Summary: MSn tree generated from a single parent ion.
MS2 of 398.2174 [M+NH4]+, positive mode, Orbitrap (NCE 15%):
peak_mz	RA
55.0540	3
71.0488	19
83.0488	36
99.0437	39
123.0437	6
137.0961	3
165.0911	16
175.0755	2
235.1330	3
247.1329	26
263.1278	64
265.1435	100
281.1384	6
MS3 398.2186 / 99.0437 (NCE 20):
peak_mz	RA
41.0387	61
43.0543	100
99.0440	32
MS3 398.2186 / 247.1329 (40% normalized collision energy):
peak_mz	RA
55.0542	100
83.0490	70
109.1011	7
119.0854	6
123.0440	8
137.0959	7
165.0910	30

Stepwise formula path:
C20H32NO7+, minus C15H25NO5 gives C5H7O2+
C20H32NO7+, minus C5H13NO4 gives C15H19O3+
formula	C20H28O7
np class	Terpenoids / Sesquiterpenoids
smiles	CC=C(C)C(=O)OC1C=C(CO)C(=O)C(OC(=O)C(C)=CCO)C1C(C)C
